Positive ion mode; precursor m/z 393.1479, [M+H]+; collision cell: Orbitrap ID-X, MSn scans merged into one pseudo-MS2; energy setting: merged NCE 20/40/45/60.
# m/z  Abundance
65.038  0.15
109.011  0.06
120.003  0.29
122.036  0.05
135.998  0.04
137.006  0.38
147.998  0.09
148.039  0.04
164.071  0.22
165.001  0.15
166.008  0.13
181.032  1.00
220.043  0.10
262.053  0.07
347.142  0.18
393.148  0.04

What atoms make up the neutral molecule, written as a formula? C19H24N2O5S
Write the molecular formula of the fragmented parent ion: C19H25N2O5S+
Moieties: carboxylic acid; amide; methoxy; benzene ring; thiazole
Which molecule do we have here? EiM08-12818
What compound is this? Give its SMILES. COc1ccc(-c2nc(C)c(C(=O)NC(CC(C)C)C(=O)O)s2)cc1OC
